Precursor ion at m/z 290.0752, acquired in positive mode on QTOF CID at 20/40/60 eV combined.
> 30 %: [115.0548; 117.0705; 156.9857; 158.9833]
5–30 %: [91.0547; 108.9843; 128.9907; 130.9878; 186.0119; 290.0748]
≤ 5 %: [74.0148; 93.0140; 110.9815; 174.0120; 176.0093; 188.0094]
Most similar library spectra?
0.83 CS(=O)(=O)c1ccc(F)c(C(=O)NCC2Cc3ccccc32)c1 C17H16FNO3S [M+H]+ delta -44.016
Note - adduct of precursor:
[M+H-H2O]+
MONOISOTOPIC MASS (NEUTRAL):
307.0775
Which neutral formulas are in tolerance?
C8H13F4N3O5 (-2.1 ppm), C6H16ClF2N7OS (-2.8 ppm), C16H15ClFNO2 (+3.1 ppm), C14H11F6N (-3.5 ppm), C13H19ClFNO2S (-7.9 ppm); 53 CHNOPSFCl formulas within 10 ppm
Write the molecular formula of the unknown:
C16H15ClFNO2
Exercise: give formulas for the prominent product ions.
156.9857 C7H3ClFO+, 128.9907 C6H3ClF+, 115.0548 C9H7+, 108.9843 C6H2Cl+, 91.0547 C7H7+
Give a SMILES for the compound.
O=C(NCC(O)Cc1ccccc1)c1c(F)cccc1Cl
